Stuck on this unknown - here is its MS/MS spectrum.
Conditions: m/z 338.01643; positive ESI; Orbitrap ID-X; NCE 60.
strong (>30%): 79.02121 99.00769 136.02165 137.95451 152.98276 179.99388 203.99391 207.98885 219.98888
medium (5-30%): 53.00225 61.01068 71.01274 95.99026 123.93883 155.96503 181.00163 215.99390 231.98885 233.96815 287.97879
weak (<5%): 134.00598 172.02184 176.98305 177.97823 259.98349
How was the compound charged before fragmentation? [M+H]+
Composition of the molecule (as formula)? C14H11NO5S2
Translate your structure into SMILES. COC(=O)c1sc(-c2cccs2)cc1NC(=O)C=CC(=O)O
